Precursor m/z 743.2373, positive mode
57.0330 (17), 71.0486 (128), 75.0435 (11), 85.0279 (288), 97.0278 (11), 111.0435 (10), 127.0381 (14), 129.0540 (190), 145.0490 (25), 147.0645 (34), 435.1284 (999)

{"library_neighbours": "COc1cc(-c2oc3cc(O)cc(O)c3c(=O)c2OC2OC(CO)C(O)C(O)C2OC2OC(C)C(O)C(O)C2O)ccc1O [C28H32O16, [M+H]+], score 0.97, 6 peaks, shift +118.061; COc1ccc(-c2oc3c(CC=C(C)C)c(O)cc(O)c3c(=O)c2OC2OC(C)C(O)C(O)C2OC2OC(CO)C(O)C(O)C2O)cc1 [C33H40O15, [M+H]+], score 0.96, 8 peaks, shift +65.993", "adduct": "[M+H]+", "formula": "C33H42O19", "fragments": "435.1284 C21H23O10+; 129.0540 C6H9O3+; 85.0279 C4H5O2+", "rdbe": "13", "class": "Flavonoid glycosides", "smiles": "CC1OC(OCC2OC(Oc3c(-c4ccc(OCCO)c(OCCO)c4)oc4cc(OCCO)cc(O)c4c3=O)C(O)C(O)C2O)C(O)C(O)C1O", "name": "Troxerutin", "instrument": "Orbitrap ID-X", "collision_energy": "NCE 20%"}
